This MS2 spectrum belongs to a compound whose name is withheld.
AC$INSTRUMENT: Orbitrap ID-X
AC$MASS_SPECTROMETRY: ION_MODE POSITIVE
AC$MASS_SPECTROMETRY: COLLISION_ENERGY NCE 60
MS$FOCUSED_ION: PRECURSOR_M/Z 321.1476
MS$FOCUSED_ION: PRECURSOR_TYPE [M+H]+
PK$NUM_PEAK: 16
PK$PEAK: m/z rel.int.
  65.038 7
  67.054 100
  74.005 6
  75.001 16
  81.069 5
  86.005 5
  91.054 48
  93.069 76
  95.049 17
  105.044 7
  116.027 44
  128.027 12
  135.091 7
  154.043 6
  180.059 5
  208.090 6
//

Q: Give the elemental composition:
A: C14H20N6OS
Q: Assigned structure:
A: COCc1cn(C2CC3CCC(C2)N3c2nc(C)ns2)nn1
